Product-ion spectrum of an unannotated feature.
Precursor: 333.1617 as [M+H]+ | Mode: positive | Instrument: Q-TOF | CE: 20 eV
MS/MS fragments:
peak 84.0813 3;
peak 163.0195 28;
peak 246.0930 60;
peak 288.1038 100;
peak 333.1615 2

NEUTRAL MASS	332.1536
PRECURSOR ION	C18H22FN2O3+
DIAGNOSTIC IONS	84.0813 = tetrahydropyridinium (piperidine type)
FORMULA	C18H21FN2O3
RDBE	9
GROUPS	amide; benzene ring; piperidine; furan; aryl fluoride
NAME	N-ethyl-2-[1-(7-fluoro-1-benzofuran-4-carbonyl)piperidin-2-yl]acetamide
SMILES	CCNC(=O)CC1CCCCN1C(=O)c1ccc(F)c2occc12
